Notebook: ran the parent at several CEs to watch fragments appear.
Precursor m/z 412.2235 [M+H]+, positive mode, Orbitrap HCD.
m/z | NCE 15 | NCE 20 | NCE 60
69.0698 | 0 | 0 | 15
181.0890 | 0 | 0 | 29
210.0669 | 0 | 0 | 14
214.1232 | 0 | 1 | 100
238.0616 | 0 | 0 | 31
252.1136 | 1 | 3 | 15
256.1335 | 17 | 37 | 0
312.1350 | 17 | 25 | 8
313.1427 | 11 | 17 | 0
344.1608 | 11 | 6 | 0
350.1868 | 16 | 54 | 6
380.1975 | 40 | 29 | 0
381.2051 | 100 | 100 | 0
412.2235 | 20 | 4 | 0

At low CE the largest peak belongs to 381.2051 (C22H27N3O3+); by high CE, 214.1232 (C14H16NO+) is largest.
1. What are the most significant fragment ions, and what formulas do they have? 381.2051 C22H27N3O3+; 380.1975 C22H26N3O3+; 350.1868 C21H24N3O2+; 344.1608 C18H22N3O4+; 312.1350 C17H18N3O3+; 256.1335 C16H18NO2+; 252.1136 C15H14N3O+; 238.0616 C13H8N3O2+
2. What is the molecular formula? C23H29N3O4
3. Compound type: Organoheterocyclic compounds > Indoles and derivatives > Pyridoindoles
4. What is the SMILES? C12(C(C)(C)C=C)C=C(OC)C(=O)N3C(C(C)C)C(=O)NC31N(OC)c1ccccc12
